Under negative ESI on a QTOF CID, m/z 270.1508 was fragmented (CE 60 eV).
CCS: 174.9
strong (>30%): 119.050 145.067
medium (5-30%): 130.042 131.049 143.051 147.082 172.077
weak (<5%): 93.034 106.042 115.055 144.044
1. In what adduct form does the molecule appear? [M-H]-
2. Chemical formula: C17H21NO2
3. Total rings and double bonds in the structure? 8
4. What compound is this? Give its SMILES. O=C(NCC1C2CCC21)c1cc2c(cc1O)CCCC2
5. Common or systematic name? N-({bicyclo[2.1.0]pentan-5-yl}methyl)-3-hydroxy-5,6,7,8-tetrahydronaphthalene-2-carboxamide
